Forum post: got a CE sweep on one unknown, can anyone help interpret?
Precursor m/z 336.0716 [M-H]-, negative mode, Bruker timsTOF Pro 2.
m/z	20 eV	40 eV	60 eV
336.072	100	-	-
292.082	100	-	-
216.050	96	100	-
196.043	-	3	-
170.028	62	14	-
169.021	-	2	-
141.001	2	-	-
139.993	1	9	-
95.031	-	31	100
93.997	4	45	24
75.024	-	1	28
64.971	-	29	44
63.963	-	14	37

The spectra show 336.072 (C16H15FNO4S-) as the strongest signal at low energy, with 95.031 (C6H4F-) taking its place at high energy.
Q: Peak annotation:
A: 292.082 C15H15FNO2S-, 216.050 C9H11FNO2S-, 170.028 C7H8NO2S-, 95.031 C6H4F-, 93.997 CH4NO2S-, 75.024 C6H3-, 64.971 HO2S-, 63.963 O2S-
Q: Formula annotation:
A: C16H16FNO4S
Q: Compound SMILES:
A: CC(c1ccccc1F)N(C)S(=O)(=O)c1cccc(C(=O)O)c1
